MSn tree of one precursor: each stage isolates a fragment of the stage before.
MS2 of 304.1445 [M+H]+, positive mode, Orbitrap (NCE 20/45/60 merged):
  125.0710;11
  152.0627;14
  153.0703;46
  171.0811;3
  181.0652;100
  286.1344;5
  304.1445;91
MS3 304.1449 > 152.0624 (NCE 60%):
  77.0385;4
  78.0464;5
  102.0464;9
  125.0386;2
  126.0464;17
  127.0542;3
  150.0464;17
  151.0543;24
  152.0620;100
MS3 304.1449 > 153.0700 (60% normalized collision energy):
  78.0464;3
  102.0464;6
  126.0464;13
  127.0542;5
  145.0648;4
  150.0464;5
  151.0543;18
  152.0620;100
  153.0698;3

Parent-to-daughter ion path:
C19H18N3O+ -(C7H10N3O)-> C12H8+
C19H18N3O+ -(C7H9N3O)-> C12H9+
Question: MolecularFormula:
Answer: C19H17N3O
Question: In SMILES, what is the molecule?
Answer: c1cccc(-c2ccc(C(=O)Nc3nc(C)cc(C)n3)cc2)c1
